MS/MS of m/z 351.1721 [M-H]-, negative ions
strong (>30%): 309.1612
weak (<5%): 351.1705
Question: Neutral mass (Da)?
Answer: 352.1787
Question: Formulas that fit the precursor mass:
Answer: C21H24N2O3 (+1.9 ppm), C12H29N6O2PS (-4.7 ppm), C21H24F4 (-5.8 ppm); 47 CHNOPSFCl formulas within 10 ppm
Question: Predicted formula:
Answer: C21H24N2O3
Question: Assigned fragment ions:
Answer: 309.1612 C19H21N2O2-
Question: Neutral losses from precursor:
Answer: C2H2O (ketene) to 309.1612
Question: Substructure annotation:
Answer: amide, benzene ring
Question: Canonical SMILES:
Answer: CCOCc1ccccc1CNC(=O)C1Cc2ccccc2N1C(C)=O
Question: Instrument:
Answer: Bruker timsTOF Pro 2
Question: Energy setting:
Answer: 20 eV
Question: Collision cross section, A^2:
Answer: 185.7
